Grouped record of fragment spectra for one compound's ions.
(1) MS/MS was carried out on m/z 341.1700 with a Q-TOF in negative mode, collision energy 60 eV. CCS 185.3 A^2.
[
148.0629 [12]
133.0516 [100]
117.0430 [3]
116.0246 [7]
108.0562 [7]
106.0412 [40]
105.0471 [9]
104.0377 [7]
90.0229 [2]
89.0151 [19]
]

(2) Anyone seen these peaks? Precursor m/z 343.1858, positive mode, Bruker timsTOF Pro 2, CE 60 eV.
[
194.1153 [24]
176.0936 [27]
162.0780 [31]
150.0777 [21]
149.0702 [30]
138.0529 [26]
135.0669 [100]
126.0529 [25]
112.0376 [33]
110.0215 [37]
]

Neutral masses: 342.1773 from 341.1700 as [M-H]-, 342.1785 from 343.1858 as [M+H]+.
1. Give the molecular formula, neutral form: C15H21F3N6
2. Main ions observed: from the [M+H]+ precursor, 162.0780 C7H8N5+; 149.0702 C6H7N5+; 135.0669 C6H7N4+; 112.0376 C3H5F3N+; 110.0215 C3H3F3N+
3. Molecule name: 3-methyl-N-{2-[1-(2,2,2-trifluoroethyl)piperidin-4-yl]ethyl}-[1,2,4]triazolo[4,3-b]pyridazin-6-amine
4. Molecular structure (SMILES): Cc1nnc2ccc(NCCC3CCN(CC(F)(F)F)CC3)nn12
